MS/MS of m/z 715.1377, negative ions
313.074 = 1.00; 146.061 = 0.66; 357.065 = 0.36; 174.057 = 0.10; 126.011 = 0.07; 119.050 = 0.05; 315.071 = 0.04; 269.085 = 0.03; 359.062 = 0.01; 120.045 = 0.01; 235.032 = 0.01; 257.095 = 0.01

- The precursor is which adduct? [2M-H]-
- Monoisotopic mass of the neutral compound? 358.0720
- What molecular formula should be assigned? C18H15ClN2O4
- What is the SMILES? O=C(O)c1cccc(C(=O)NC2CCN(c3cccc(Cl)c3)C2=O)c1
- Instrument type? Bruker timsTOF Pro 2
- Energy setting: 60 eV
- CCS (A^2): 250.8
